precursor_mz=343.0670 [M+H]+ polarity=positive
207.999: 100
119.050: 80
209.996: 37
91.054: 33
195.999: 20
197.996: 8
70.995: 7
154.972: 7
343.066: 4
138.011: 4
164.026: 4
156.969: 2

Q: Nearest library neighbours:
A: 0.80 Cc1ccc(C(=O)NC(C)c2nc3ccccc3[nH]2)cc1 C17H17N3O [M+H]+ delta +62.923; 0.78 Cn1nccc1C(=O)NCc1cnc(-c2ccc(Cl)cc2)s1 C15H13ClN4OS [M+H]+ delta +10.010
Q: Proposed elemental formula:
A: C18H15ClN2OS
Q: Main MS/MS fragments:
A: 207.999 C10H7ClNS+, 119.050 C8H7O+, 91.054 C7H7+
Q: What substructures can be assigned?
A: amide; benzene ring; thiazole; aryl chloride
Q: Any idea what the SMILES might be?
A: Cc1ccccc1C(=O)NCc1cnc(-c2ccc(Cl)cc2)s1
Q: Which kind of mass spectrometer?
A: Bruker timsTOF Pro 2
Q: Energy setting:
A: 40 eV
Q: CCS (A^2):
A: 185.5
